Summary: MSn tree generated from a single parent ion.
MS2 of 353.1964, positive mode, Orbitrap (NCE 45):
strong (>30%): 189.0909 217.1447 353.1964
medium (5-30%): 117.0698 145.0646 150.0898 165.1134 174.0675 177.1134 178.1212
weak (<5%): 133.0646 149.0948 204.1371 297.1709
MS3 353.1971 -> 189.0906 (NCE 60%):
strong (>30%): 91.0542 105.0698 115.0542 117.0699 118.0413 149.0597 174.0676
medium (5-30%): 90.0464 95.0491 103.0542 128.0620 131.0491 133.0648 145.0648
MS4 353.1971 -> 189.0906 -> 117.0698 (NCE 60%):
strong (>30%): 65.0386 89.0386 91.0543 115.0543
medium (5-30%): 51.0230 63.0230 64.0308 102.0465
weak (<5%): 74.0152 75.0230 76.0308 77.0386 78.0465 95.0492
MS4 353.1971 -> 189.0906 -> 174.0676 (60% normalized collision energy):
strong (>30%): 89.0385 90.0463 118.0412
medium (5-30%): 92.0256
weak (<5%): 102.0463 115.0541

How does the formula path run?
C20H25N4O2+ -(C8H12N4)-> C12H13O2+ -(C3H4O2)-> C9H9+
C20H25N4O2+ -(C8H12N4)-> C12H13O2+ -(CH3)-> C11H10O2+
Q: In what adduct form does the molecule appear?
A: [M+H]+
Q: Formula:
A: C20H24N4O2
Q: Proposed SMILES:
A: c1nc(N2CCCC2)cc(N2CCCC2c2ccc3c(c2)OCCO3)n1
